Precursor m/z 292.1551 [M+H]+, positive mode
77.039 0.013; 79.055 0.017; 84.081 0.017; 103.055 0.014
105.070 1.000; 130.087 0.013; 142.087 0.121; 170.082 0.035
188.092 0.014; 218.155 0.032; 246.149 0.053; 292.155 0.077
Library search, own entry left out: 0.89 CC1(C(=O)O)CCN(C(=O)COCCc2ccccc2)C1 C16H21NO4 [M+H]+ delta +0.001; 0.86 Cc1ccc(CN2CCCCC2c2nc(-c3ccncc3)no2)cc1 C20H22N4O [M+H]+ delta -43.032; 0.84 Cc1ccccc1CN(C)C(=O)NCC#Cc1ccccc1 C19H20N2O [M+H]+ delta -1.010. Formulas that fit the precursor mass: C13H22FNO5 (-1.3 ppm), C9H18F5N5 (-1.4 ppm), C16H21NO4 (+2.6 ppm); 18 CHNOPSFCl formulas within 10 ppm. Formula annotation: C16H21NO4. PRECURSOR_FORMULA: C16H22NO4+. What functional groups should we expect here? carboxylic acid, amide, benzene ring, piperidine. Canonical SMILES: O=C(O)C1CCCCN1C(=O)COCCc1ccccc1. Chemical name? 1-[2-(2-phenylethoxy)acetyl]piperidine-2-carboxylic acid. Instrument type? Bruker timsTOF Pro 2. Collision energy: 20 eV. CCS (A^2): 166.4.
